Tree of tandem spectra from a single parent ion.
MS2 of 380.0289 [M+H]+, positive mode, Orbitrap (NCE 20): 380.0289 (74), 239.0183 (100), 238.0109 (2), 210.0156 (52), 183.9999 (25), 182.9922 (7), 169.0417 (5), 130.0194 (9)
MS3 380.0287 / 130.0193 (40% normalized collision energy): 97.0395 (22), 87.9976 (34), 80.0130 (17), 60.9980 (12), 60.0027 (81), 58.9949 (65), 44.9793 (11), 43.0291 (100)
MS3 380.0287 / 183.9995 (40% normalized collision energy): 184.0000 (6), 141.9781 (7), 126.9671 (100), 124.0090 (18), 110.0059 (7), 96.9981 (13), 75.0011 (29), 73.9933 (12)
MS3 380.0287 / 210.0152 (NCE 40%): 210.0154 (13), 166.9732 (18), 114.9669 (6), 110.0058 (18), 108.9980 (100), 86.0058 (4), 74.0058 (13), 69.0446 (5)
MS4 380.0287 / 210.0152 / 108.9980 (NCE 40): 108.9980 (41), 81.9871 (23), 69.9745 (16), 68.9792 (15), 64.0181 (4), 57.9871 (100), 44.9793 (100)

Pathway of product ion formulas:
C16H15ClN3O2S2+, minus C10H9ClO2 gives C6H6N3S2+
C16H15ClN3O2S2+, minus C8H7ClO2 gives C8H8N3S2+
FORMULA	C16H14ClN3O2S2
SMILES	c1(-c2nnc(NC(=O)C(C)Oc3ccc(Cl)cc3C)s2)cccs1
NAME	2-(4-chloro-2-methylphenoxy)-N-(5-thien-2-yl-1,3,4-thiadiazol-2-yl)propanamide
